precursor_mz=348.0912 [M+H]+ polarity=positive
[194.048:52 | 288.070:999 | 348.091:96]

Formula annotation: C14H18FNO6S
Main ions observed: 288.070 C12H15FNO4S+, 194.048 C6H12NO4S+
Structure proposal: C1C(OC)CC(C(=O)OC)N1S(=O)(=O)c1cc(F)ccc1OC
Instrument: Orbitrap ID-X
Collision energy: NCE 15
